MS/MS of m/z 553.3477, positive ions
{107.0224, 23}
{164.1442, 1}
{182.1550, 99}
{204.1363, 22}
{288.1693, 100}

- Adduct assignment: [2M+Na]+
- Mass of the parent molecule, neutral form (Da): 265.1790
- Which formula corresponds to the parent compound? C14H23N3O2
- Write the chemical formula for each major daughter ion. 288.1693 C14H23N3NaO2+, 182.1550 C11H20NO+, 107.0224 C3H4N2NaO+
- Resolved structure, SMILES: Cc1nnc(C2CC(O)CN2CC2CCCCC2)o1
- Annotated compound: (3R,5R)-1-(cyclohexylmethyl)-5-(5-methyl-1,3,4-oxadiazol-2-yl)pyrrolidin-3-ol
- Instrument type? Bruker timsTOF Pro 2
- CE: 60 eV
- CCS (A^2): 227.8
